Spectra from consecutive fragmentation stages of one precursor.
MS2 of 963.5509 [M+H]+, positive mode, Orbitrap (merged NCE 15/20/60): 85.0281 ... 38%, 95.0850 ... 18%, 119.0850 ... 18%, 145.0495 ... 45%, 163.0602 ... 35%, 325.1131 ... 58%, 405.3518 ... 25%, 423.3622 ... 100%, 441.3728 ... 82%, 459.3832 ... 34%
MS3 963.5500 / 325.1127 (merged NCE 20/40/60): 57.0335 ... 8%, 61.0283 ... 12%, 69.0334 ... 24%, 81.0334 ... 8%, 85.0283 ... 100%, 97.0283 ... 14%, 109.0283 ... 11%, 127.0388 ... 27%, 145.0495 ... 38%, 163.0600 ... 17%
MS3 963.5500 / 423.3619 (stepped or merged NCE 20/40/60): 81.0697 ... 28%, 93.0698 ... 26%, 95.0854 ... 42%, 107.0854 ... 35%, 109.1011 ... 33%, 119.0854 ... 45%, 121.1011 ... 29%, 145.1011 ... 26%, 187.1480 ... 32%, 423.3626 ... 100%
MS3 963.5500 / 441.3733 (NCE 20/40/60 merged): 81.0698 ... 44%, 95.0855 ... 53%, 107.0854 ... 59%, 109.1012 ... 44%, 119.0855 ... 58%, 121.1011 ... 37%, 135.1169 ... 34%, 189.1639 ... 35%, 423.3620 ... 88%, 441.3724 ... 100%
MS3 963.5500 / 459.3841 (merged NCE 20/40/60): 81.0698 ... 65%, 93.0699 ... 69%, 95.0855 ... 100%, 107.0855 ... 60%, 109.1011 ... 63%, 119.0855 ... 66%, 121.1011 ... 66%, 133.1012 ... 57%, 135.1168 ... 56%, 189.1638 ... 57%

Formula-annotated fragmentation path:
C48H83O19+, minus C36H62O9 gives C12H21O10+
Q: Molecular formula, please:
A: C48H82O19
Q: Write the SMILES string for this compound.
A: CC(CCC(OC1OC(COC2OC(CO)C(O)C(O)C2O)C(O)C(O)C1O)C(C)(C)O)C1CCC2(C)C3CC=C4C(CCC(OC5OC(CO)C(O)C(O)C5O)C4(C)C)C3(C)C(O)CC12C
Q: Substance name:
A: Mogroside III
